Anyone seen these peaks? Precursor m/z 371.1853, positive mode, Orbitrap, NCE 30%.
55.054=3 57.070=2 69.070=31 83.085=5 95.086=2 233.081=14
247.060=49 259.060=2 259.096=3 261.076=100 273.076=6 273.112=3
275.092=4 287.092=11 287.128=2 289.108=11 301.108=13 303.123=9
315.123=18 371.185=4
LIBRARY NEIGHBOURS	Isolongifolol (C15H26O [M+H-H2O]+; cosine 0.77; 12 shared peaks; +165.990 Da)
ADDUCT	[M+H]+
NEUTRAL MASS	370.1780
FORMULA	C22H26O5
PRECURSOR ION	C22H27O5+
FRAGMENTS	315.123 C18H19O5+; 261.076 C14H13O5+; 247.060 C13H11O5+; 233.081 C13H13O4+; 69.070 C5H9+
SMILES	COC1=C(C)C(=O)c2c(cc(O)c3c2OC(C)C3(C)CCC=C(C)C)C1=O
NAME	Furaquinocin C
